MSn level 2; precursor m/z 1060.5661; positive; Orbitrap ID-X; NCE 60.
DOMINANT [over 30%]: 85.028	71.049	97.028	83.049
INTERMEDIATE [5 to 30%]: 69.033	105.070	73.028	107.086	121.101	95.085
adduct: [M+NH4]+
formula: C52H82O21
precursor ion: C52H86NO21+
class: Prenol lipids / Terpene glycosides
np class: Terpenoids > Triterpenoids
smiles: C=C1CCC2(C(=O)OC3OC(CO)C(O)C(O)C3O)CCC3(C)C(=CCC4C5(C)CCC(OC6OC(CO)C(OC7OC(C)C(O)C(O)C7O)C(OC7OCC(O)C(O)C7O)C6O)C(C)(C)C5CCC43C)C2C1
reported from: Euptelea polyandra
